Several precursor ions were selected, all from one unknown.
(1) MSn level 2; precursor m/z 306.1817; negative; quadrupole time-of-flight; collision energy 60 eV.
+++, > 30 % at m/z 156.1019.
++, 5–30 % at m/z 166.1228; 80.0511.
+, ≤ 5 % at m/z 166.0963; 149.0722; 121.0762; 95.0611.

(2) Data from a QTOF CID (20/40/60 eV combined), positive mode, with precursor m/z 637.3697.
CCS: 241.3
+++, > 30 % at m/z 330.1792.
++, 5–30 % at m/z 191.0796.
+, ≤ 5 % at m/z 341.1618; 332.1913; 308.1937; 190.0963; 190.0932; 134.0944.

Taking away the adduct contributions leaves 307.1890 from 306.1817 as [M-H]-; 307.1902 from 637.3697 as [2M+Na]+.
Formula:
C16H25N3O3
Fragment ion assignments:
from the [M-H]- precursor, 166.1228 C10H16NO-, 156.1019 C8H14NO2-, 80.0511 C5H6N-
Q: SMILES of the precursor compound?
Cc1nn(C)cc1CCC(=O)NC1(C(=O)O)CCC(C)CC1
